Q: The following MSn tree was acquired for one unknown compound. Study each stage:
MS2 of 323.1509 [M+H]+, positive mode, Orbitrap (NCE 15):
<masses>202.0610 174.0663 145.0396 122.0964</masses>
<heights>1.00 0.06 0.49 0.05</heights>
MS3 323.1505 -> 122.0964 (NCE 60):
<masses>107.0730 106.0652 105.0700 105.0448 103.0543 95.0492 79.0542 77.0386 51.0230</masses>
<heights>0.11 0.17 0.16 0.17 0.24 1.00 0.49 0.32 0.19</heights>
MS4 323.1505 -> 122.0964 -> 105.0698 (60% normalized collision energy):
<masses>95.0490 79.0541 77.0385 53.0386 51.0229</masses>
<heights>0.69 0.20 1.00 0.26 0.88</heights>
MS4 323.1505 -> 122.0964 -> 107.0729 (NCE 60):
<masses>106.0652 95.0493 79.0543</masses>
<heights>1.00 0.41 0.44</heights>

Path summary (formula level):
C18H19N4O2+ -(C10H7N3O2)-> C8H12N+ -(H3N)-> C8H9+
C18H19N4O2+ -(C10H7N3O2)-> C8H12N+ -(CH3)-> C7H9N+
{"formula": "C18H18N4O2", "smiles": "Cc1cccc(C)c1NC(=O)CNC(=O)c1ccc2[nH]ncc2c1"}
